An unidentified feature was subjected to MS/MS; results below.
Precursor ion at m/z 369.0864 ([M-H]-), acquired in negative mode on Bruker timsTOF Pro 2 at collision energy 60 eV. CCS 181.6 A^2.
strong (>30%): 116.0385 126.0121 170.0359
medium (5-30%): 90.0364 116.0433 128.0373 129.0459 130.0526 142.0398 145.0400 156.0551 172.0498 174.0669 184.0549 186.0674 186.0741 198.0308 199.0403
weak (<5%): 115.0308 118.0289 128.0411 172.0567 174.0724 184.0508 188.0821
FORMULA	C17H15ClN6O2
SMILES	CN(CC(=O)Nc1ccccc1Cl)C(=O)c1cccc(-n2cnnn2)c1
